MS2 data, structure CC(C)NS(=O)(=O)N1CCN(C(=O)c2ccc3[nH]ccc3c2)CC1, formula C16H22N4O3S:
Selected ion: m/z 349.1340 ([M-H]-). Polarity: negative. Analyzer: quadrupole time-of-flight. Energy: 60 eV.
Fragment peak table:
strong (>30%): 115.0431 [C8H5N-] 185.0724 [C11H9N2O-] 228.1150 [C13H14N3O-]
medium (5-30%): 143.0379 171.0567 [C10H7N2O-] 173.0723 [C10H9N2O-] 183.0568 [C11H7N2O-] 199.0876 [C12H11N2O-] 226.0986 [C13H12N3O-]
weak (<5%): 114.0348 [C8H4N-] 129.0580 141.0456 [C9H5N2-] 144.0461 [C9H6NO-] 184.0634
